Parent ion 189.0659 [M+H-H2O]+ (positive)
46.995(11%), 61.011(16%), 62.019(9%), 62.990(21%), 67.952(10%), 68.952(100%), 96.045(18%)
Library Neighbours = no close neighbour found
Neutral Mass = 206.0691
Formula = C10H10N2O3
Smiles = CC1(C(=O)O)CC(=O)N=C2C=CC=CN21
Instrument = Orbitrap ID-X
Collision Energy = NCE 60%
